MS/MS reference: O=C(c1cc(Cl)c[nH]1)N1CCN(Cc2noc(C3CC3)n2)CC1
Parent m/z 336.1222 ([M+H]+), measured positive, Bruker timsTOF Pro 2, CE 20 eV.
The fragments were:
30-100% | 99.0920 [C5H11N2+]; 209.1398 [C10H17N4O+]; 226.0746 [C10H13ClN3O+]
5-30% | 336.1230 [C15H19ClN5O2+]
0-5% | 83.0603 [C4H7N2+]; 268.0951 [C11H15ClN5O+]
